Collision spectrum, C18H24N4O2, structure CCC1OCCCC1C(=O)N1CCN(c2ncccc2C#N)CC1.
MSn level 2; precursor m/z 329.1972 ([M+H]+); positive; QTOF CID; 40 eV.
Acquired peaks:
m/z (Th);Intensity
146.0719;100
189.1142;34
113.0967;31
95.0864;24
172.0874;13
173.0836;13
71.0503;8
215.0937;8
CCS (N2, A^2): 180.2
